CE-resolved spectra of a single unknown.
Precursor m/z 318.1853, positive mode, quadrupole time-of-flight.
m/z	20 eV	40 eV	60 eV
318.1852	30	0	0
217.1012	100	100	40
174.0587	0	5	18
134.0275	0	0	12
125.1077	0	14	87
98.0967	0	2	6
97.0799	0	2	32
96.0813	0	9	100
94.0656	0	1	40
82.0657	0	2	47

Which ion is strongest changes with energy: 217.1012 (C9H17N2O2S+) at the low end, 96.0813 (C6H10N+) at the high end.
1. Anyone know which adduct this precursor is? [M+H]+
2. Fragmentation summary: 217.1012 C9H17N2O2S+, 174.0587 C7H12NO2S+, 134.0275 C4H8NO2S+, 125.1077 C7H13N2+, 96.0813 C6H10N+, 94.0656 C6H8N+, 82.0657 C5H8N+
3. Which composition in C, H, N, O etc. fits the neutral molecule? C14H27N3O3S
4. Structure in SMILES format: CCN(CC)C(=O)C(C)N1CCC(N2CCCS2(=O)=O)C1
